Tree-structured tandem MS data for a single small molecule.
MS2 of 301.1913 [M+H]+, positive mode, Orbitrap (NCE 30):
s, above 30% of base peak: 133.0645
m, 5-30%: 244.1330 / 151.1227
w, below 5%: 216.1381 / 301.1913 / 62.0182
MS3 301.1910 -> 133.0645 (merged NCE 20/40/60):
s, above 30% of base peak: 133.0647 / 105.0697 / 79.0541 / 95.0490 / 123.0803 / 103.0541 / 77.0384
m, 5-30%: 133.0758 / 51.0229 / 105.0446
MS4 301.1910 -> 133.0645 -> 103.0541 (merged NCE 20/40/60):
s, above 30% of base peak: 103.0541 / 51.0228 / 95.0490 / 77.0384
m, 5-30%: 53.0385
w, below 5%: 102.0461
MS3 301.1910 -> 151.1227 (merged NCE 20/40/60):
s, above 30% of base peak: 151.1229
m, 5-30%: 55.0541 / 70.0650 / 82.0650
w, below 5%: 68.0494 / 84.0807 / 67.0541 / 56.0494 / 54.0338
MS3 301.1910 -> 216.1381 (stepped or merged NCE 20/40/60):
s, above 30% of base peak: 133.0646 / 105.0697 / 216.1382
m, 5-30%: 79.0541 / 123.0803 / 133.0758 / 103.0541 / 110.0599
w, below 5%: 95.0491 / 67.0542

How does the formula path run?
C18H25N2O2+ -(C9H16N2O)-> C9H9O+ -(CH2O)-> C8H7+
C18H25N2O2+ -(C9H10O2)-> C9H15N2+
C18H25N2O2+ -(C4H7NO)-> C14H18NO+
- Which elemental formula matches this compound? C18H24N2O2
- SMILES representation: O=C(c1cc(C)cc(C)c1)N1CCCC(C(=O)NC2CC2)C1
